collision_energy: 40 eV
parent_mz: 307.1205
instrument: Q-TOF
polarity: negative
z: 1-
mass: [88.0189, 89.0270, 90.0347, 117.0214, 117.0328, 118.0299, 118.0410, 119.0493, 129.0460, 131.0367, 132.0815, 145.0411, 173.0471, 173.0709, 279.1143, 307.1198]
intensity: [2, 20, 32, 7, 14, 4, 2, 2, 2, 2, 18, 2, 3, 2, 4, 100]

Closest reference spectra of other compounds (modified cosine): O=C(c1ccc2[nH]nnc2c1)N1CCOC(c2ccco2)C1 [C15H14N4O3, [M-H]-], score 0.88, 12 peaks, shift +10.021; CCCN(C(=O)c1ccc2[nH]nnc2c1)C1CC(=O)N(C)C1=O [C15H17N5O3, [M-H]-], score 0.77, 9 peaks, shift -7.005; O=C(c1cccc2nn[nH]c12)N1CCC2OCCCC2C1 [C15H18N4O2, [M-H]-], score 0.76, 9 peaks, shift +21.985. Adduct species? [M-H]-. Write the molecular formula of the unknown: C17H16N4O2. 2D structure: c1cc(C(=O)N2CCOC(c3ccccc3)C2)cc2nn[nH]c12. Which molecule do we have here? 5-(2-phenylmorpholine-4-carbonyl)-1H-1,2,3-benzotriazole.
